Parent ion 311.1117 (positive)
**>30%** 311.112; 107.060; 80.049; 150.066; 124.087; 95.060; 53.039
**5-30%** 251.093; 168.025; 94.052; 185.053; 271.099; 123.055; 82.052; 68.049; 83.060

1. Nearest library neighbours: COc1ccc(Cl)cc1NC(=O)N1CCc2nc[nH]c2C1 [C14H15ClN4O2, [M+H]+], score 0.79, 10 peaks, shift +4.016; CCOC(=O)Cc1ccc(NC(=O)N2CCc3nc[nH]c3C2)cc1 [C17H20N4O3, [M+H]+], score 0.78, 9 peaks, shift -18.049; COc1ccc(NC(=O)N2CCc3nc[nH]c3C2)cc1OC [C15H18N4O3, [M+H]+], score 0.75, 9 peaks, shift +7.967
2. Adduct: [M+H]+
3. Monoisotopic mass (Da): 310.1041
4. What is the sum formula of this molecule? C14H13F3N4O
5. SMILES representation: O=C(Nc1ccccc1C(F)(F)F)N1CCc2nc[nH]c2C1
6. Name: N-[2-(TRIFLUOROMETHYL)PHENYL]-1H,4H,5H,6H,7H-IMIDAZO[4,5-C]PYRIDINE-5-CARBOXAMIDE
7. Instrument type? Orbitrap ID-X, MSn scans merged into one pseudo-MS2
8. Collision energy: stepped or merged NCE 20/30/40/60
